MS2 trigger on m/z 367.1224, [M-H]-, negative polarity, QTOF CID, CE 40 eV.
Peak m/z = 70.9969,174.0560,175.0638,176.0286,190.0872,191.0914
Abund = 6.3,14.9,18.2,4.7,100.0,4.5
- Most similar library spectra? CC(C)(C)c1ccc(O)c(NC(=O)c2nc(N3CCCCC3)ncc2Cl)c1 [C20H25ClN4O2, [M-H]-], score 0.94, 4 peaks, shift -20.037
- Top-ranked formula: C19H20N4O2S
- Identify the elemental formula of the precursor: C19H19N4O2S-
- Main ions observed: 190.0872 C11H12NO2-, 176.0286 C8H6N3S-, 174.0560 C10H8NO2-
- Determine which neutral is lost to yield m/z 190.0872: C8H7N3S
- Candidate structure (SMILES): Cc1nc(-c2ncccn2)sc1C(=O)Nc1cc(C(C)(C)C)ccc1O
- Known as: N-(5-tert-butyl-2-hydroxyphenyl)-4-methyl-2-(pyrimidin-2-yl)-1,3-thiazole-5-carboxamide
